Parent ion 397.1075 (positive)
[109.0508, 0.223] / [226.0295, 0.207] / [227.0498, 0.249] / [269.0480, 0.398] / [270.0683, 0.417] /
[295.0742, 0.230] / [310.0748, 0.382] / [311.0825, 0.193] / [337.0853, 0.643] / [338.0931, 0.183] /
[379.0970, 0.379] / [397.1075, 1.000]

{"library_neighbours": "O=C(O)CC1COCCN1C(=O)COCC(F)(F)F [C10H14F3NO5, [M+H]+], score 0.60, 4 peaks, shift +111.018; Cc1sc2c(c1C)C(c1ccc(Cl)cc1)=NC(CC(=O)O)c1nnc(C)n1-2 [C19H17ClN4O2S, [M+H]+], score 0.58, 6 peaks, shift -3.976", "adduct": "[M+H]+", "formula": "C20H17ClN4O3", "fragments": "379.0970 C20H16ClN4O2+; 337.0853 C18H14ClN4O+; 310.0748 C17H13ClN3O+; 295.0742 C16H12ClN4+; 270.0683 C16H13ClNO+", "neutral_losses": "H2O (water) to 379.0970, C2H4O2 (acetic acid) to 337.0853", "smiles": "COc1ccc2c(c1)C(c1ccc(Cl)cc1)=NC(CC(=O)O)c1nnc(C)n1-2", "name": "I-BET762 carboxylic acid", "instrument": "Orbitrap ID-X, MSn scans merged into one pseudo-MS2", "collision_energy": "NCE 20/40/45/60 merged"}
